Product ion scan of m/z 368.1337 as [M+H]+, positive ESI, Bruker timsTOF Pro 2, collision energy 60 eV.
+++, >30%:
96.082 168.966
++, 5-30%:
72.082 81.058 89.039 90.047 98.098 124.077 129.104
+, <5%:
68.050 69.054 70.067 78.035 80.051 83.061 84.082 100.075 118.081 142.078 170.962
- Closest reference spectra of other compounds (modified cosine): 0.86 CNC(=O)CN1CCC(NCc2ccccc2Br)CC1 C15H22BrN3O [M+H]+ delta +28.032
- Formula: C17H26BrN3O
- Which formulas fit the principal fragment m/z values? 168.966 C7H6Br+; 129.104 C6H13N2O+; 124.077 C7H10NO+; 96.082 C6H10N+; 90.047 C7H6+; 89.039 C7H5+; 81.058 C5H7N+; 72.082 C4H10N+
- Annotation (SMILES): CCCNC(=O)CN1CCC(NCc2cccc(Br)c2)CC1
